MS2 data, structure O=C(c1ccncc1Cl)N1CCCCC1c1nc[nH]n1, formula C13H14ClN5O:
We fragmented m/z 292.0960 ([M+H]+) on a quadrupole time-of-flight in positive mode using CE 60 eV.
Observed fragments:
strong (>30%): 84.9847 111.9955 114.0109
medium (5-30%): 76.0190 78.0345 108.0560 123.0674 139.9902
Ion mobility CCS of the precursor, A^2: 166.0
